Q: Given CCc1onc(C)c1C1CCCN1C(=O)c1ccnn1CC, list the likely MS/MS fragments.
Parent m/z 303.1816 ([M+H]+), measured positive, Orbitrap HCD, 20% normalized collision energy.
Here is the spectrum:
[122.096,3%]
[123.055,38%]
[164.082,9%]
[164.107,3%]
[192.113,24%]
[234.124,3%]
[303.182,100%]
